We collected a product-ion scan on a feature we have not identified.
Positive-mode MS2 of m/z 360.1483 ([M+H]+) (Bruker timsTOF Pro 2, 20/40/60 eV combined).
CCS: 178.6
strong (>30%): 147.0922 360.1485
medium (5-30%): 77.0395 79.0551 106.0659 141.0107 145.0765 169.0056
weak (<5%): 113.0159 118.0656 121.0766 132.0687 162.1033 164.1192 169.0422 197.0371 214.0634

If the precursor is [M+H]+, then M = 360.1483 - 1.0073 = 359.1410 Da.
Elemental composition C19H22ClN3O2 (+2.7 ppm, RDBE 10), picked from 69 formulas within 10 ppm.
Given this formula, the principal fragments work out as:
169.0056 C8H6ClO2+, loss of C11H17N3
147.0922 C9H11N2+, loss of C10H12ClNO2
145.0765 C9H9N2+, loss of C10H14ClNO2
106.0659 C7H8N+, loss of C12H15ClN2O2
77.0395 C6H5+, loss of C13H18ClN3O2; phenyl
Formula C19H22ClN3O2 - structure CCOc1c(Cl)cccc1CC(=O)NC1CCCc2nc(C)ncc21.
